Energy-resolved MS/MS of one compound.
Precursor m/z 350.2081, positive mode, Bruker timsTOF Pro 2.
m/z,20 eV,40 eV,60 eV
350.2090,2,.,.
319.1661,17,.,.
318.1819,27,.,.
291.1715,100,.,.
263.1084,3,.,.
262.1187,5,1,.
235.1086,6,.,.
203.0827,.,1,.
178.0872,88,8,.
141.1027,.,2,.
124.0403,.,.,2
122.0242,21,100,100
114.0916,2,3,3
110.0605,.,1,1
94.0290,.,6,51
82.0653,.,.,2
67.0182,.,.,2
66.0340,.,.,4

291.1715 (C16H23N2O3+) dominates at low energy and 122.0242 (C6H4NO2+) at high energy.
ADDUCT: [M+H]+
FORMULA: C18H27N3O4
SMILES: CNC(=O)C1(COC)CCCN1C(=O)c1cccnc1OCC(C)C
